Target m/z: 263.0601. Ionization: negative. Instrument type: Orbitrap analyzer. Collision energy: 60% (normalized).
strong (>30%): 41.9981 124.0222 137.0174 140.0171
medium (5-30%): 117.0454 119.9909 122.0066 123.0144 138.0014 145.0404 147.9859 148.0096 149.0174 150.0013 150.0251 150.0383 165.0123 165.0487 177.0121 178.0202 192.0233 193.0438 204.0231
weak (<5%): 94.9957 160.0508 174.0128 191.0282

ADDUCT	[M-H]-
NEUTRAL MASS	264.0681
PRECURSOR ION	C11H11N4O2S-
FRAGMENTS	193.0438 C9H9N2OS-, 178.0202 C8H6N2OS-, 150.0251 C7H6N2S-, 149.0174 C7H5N2S-, 41.9981 CNO-
DIAGNOSTIC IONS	41.9981 = cyanate
FORMULA	C11H12N4O2S
RDBE	8
GROUPS	amide; aniline nitrogen; benzene ring; thiazole
SMILES	NC(=O)CCNC(=O)c1ccc2nc(N)sc2c1
